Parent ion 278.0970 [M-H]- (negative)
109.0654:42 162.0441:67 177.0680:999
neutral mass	279.1041
candidate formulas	C7H16F3N3O5 (+0.3 ppm), C13H17N3O2S (+0.5 ppm), C21H13N (-1.9 ppm), C8H12F3N7O (-4.5 ppm); 23 CHNOPSFCl formulas within 10 ppm
formula	C13H17N3O2S
smiles	c1(NC(=O)c2occc2C(C)C)nnc(C(C)C)s1
instrument	Bruker timsTOF Pro 2
collision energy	40 eV
ccs	171.0
